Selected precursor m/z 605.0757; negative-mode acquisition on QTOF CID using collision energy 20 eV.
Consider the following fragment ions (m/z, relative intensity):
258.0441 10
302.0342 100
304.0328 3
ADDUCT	[2M-H]-
FORMULA	C11H13NO7S
FRAGMENTS	302.0342 C11H12NO7S-; 258.0441 C10H12NO5S-
SMILES	COC(=O)c1cc(S(=O)(=O)N2CC(C(=O)O)C2)oc1C
